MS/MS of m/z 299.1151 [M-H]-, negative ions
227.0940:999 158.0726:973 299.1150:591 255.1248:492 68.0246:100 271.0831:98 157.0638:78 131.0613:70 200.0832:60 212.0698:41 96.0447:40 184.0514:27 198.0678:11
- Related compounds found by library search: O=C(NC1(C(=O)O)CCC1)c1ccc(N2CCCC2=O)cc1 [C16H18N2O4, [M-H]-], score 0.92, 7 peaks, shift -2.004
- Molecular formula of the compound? C15H16N4O3
- What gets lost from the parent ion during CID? CO2 (carbon dioxide) to 255.1248
- Enter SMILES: Cc1cc(C(=O)NC2(C(=O)O)CCC2)ccc1-n1cncn1
- Instrument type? Bruker timsTOF Pro 2
- Which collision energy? stepped 20/40/60 eV
- CCS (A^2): 190.5
